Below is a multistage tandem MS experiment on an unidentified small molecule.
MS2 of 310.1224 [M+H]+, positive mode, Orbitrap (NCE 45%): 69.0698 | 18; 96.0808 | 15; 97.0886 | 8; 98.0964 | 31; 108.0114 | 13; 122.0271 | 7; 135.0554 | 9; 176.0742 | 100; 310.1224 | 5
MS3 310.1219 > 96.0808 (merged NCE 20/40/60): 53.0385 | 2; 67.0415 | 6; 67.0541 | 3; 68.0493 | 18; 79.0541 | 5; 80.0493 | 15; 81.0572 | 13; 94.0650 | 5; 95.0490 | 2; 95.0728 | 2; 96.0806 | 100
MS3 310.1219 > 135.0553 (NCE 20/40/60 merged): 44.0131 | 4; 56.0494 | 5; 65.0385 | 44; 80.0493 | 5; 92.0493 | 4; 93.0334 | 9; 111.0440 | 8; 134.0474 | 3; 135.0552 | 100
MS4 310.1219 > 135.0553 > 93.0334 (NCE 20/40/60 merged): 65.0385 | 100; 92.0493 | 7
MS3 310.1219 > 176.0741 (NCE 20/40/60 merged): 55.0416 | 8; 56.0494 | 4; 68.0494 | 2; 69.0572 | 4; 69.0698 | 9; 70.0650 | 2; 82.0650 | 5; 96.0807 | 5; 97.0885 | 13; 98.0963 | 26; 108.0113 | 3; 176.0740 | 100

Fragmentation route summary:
C14H20N3O3S+ -(C8H10N2O3S)-> C6H10N+
C14H20N3O3S+ -(C7H13NO2S)-> C7H7N2O+ -(CH2N2)-> C6H5O+
C14H20N3O3S+ -(C7H6N2O)-> C7H14NO2S+
FORMULA	C14H19N3O3S
SMILES	S(C)(=O)(=O)N1CCC(CNc2nc3ccccc3o2)CC1
